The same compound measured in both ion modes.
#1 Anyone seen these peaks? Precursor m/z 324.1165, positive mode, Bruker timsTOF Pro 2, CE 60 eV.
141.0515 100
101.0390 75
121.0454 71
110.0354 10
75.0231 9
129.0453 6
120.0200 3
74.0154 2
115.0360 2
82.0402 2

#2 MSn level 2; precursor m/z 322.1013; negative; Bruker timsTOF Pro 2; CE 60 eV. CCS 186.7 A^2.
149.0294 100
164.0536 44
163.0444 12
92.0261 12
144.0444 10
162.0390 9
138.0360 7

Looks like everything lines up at 323.1092 from 324.1165 as [M+H]+, 323.1086 from 322.1013 as [M-H]- neutral.
FORMULA: C15H15F2N3O3
FRAGMENTS: from the [M-H]- precursor, 163.0444 C9H6FNO-, 144.0444 C9H6NO-
SMILES: CCOC(=O)c1cc(NC(=O)C(C)c2c(F)cccc2F)[nH]n1
NAME: ethyl 5-[2-(2,6-difluorophenyl)propanamido]-1H-pyrazole-3-carboxylate
